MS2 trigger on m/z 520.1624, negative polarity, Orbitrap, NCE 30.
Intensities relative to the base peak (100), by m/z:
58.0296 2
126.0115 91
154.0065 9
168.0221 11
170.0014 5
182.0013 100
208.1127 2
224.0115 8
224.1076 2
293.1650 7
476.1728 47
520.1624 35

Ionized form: [M-H]-. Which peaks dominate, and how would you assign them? 476.1728 C27H27ClN3O3-; 293.1650 C19H21N2O-; 224.0115 C10H7ClNO3-; 182.0013 C8H5ClNO2-; 170.0014 C7H5ClNO2-; 168.0221 C8H7ClNO-; 154.0065 C7H5ClNO-; 126.0115 C6H5ClN-. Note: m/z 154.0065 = C7H5ClNO-. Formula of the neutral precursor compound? C28H28ClN3O5. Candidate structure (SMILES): O=C(COCC(=O)N1CCN(C(c2ccccc2)c2ccccc2)CC1)Nc1ccc(Cl)cc1C(=O)O.
